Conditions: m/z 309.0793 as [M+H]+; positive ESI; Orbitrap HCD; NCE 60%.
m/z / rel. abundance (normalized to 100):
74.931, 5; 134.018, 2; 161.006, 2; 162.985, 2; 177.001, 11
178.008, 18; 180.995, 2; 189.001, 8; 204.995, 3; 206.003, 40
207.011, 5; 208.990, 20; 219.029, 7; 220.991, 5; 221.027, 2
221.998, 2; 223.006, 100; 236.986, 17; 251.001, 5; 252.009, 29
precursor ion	C15H17O5S+
formula	C15H16O5S
class	Organoheterocyclic compounds > Isothiochromenes
groups	ester, methoxy, benzene ring
smiles	COc1ccc2cc(C(=O)OC(C)C)sc(=O)c2c1OC
